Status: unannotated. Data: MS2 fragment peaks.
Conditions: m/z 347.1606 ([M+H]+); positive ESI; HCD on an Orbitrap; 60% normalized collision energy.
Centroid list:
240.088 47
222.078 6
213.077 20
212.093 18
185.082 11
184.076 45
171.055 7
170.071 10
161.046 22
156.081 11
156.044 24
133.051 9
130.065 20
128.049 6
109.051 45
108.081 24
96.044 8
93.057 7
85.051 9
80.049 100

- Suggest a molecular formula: C19H18N6O
- Structure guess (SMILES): CC1=C(C(=O)Nc2ccccc2C)C(c2cccnc2)n2ncnc2N1
- Proposed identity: 5-methyl-N-(2-methylphenyl)-7-(pyridin-3-yl)-4,7-dihydro[1,2,4]triazolo[1,5-a]pyrimidine-6-carboxamide
